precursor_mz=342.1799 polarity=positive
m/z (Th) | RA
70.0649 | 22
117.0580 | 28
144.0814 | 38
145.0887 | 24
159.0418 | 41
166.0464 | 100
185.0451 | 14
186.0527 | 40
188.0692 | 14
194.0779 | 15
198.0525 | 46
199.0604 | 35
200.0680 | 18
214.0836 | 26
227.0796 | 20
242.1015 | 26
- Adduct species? [M+H]+
- Give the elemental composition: C17H22F3N3O
- MS2 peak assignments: 199.0604 C10H8F3N+; 198.0525 C10H7F3N+; 186.0527 C9H7F3N+; 166.0464 C9H6F2N+; 159.0418 C8H6F3+
- Structure, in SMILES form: CN1CCN(c2ccc(C(F)(F)F)cc2CNC(=O)C2CC2)CC1
- Instrument: Bruker timsTOF Pro 2
- Energy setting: 60 eV
- CCS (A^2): 176.2
